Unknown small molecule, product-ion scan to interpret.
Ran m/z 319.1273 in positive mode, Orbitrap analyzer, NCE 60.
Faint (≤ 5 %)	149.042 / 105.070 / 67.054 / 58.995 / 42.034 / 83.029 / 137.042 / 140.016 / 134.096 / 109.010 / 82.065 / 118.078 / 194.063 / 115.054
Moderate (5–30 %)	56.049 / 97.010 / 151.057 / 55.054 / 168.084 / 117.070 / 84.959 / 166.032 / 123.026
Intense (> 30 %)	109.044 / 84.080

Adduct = [M+H]+
Formula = C17H19FN2OS
Groups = urea, benzene ring, piperidine, thiophene, aryl fluoride
Smiles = O=C(NCc1ccc(F)cc1)N1CCC(c2cccs2)CC1
